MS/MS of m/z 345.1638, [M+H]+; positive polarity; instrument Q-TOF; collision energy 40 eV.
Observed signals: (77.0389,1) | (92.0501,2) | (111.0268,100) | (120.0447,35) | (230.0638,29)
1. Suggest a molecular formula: C19H24N2O2S
2. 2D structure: Cc1sccc1CNc1ccc(C(=O)N(C)C2CCOCC2)cc1
3. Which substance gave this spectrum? N-methyl-4-{[(2-methylthiophen-3-yl)methyl]amino}-N-(oxan-4-yl)benzamide
